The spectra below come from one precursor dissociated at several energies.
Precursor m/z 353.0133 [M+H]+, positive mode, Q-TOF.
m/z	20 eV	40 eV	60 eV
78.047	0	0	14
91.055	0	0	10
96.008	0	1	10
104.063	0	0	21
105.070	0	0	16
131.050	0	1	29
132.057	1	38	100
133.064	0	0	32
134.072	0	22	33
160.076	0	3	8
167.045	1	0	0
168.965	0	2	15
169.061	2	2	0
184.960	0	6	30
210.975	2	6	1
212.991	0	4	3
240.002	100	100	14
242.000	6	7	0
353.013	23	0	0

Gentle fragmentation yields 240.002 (C10H11BrNO+) as the main ion, while stronger fragmentation makes 132.057 (C9H8O+) the main ion.
1. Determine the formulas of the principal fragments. 240.002 C10H11BrNO+; 184.960 C7H6BrO+; 168.965 C7H6Br+; 134.072 C9H10O+; 132.057 C9H8O+; 131.050 C9H7O+; 105.070 C8H9+; 104.063 C8H8+
2. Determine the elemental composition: C14H13BrN2O4
3. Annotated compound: 2-[(8-bromo-2,3,4,5-tetrahydro-1,4-benzoxazepin-4-yl)methyl]-1,3-oxazole-4-carboxylic acid
4. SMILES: O=C(O)c1coc(CN2CCOc3cc(Br)ccc3C2)n1
